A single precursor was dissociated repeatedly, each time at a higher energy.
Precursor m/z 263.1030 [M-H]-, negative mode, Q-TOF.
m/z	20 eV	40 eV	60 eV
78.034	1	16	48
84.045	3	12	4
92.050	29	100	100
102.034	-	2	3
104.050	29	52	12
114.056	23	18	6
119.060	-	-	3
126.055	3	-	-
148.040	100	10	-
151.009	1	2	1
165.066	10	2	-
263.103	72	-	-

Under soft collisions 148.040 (C8H6NO2-) leads; under hard collisions 92.050 (C6H6N-) leads.
What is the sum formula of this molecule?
C13H16N2O4
What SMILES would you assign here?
O=C(NC(Cc1ccncc1)C(=O)O)C1CCOC1
